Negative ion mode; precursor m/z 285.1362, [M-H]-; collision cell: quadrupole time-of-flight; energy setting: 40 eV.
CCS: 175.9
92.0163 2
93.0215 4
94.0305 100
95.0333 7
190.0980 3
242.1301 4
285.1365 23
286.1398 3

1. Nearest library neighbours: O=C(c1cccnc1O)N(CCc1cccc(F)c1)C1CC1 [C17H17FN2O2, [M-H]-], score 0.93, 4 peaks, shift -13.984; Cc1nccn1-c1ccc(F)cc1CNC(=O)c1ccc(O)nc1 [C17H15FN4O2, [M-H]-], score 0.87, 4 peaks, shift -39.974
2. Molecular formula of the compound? C15H18N4O2
3. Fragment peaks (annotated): 190.0980 C10H12N3O-; 94.0305 C5H4NO-
4. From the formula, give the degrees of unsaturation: 9
5. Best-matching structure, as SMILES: Cn1nc(C2CCCC2)cc1NC(=O)c1cncc(O)c1
